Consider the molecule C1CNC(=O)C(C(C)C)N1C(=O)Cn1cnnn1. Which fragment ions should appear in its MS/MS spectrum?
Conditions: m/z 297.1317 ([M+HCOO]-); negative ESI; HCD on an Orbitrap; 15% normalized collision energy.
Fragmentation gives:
251.1256, 100 = C10H15N6O2-; 223.1195, 20 = C10H15N4O2-; 44.9977, 19; 196.1084, 8; 141.1028, 5 = C7H13N2O-; 169.0977, 5 = C8H13N2O2-
